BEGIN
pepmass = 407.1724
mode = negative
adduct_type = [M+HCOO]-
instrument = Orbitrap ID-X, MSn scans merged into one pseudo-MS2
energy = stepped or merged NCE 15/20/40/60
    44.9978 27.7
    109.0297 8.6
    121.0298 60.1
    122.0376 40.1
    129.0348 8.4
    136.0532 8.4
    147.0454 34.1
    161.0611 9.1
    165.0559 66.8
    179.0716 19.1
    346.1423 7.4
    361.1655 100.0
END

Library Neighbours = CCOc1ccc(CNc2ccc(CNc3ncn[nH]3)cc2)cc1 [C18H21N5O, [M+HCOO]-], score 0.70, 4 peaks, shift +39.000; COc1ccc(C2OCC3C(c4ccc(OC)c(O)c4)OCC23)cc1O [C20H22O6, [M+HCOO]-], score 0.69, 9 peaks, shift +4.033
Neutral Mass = 362.1729
Formula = C20H26O6
Fragments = 361.1655 C20H25O6-, 165.0559 C9H9O3-, 147.0454 C9H7O2-, 122.0376 C7H6O2-, 121.0298 C7H5O2-
Class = Dibenzylbutane lignans
Name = Secoisolariciresinol
Smiles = c1(O)ccc(CC(CO)C(CO)Cc2ccc(O)c(OC)c2)cc1OC
Reported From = Vitis vinifera, Taxus wallichiana, Solanum lycopersicum, Rubia yunnanensis and others
